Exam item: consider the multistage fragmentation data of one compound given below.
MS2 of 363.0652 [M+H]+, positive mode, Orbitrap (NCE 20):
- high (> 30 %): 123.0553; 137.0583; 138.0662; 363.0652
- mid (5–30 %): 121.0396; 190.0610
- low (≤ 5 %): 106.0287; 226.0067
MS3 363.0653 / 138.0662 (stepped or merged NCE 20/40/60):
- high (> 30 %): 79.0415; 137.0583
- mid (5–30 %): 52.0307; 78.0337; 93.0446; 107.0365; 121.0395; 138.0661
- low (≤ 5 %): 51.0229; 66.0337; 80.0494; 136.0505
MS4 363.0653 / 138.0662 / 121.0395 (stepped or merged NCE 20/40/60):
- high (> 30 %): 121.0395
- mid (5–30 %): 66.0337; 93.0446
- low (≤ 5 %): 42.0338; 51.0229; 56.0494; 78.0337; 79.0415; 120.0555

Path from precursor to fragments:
C16H13ClFN4O3+, minus C10H5ClFNO2 gives C6H8N3O+, minus H3N gives C6H5N2O+
Formula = C16H12ClFN4O3
Class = Organoheterocyclic compounds > Pyrrolidines > Phenylpyrrolidines
Smiles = O=C(NNC1CC(=O)N(c2ccc(F)c(Cl)c2)C1=O)c1ccncc1
